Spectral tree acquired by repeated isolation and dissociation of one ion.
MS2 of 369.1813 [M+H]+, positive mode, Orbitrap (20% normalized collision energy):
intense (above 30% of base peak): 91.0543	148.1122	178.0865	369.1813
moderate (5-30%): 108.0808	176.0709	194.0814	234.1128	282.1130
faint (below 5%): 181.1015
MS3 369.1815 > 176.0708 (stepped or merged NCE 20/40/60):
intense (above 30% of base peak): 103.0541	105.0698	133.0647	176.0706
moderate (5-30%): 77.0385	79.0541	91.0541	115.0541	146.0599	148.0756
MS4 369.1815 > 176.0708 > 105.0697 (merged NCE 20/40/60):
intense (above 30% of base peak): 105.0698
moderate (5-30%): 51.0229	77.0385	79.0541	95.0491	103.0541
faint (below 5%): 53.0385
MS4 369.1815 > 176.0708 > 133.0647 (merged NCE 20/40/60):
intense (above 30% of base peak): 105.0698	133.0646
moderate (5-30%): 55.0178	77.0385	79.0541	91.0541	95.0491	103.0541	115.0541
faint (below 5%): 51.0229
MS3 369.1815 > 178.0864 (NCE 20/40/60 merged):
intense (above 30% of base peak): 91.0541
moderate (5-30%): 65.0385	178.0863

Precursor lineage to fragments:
C21H25N2O4+ -(C11H15NO2)-> C10H10NO2+ -(CHNO)-> C9H9O+
C21H25N2O4+ -(C11H13NO2)-> C10H12NO2+
FORMULA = C21H24N2O4
SMILES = CC1(C)OC(C(=O)NCc2ccccc2)C(C(=O)NCc2ccccc2)O1
NAME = N~4~,N~5~-dibenzyl-2,2-dimethyl-1,3-dioxolane-4,5-dicarboxamide
